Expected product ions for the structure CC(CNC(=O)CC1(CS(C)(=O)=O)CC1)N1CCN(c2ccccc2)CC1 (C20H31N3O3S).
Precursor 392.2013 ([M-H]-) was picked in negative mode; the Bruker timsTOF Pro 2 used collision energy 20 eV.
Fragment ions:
78.986 7
147.048 100
325.185 6
392.201 67
